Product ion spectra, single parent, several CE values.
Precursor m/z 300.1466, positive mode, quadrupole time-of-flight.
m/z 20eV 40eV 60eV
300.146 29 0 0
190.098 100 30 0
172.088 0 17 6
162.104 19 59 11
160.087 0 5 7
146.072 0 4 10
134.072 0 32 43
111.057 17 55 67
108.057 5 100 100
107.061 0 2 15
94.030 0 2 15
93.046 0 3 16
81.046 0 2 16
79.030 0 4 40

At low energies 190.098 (C10H12N3O+) dominates the spectrum; 108.057 (C5H6N3+) does so at high energies.
Which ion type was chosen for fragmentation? [M+H]+. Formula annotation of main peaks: 190.098 C10H12N3O+; 172.088 C10H10N3+; 162.104 C9H12N3+; 134.072 C7H8N3+; 111.057 C5H7N2O+; 108.057 C5H6N3+; 107.061 C6H7N2+; 94.030 C5H4NO+. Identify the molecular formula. C15H17N5O2. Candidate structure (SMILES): O=C(Nc1ncccc1O)C1CCN(c2cnccn2)CC1.
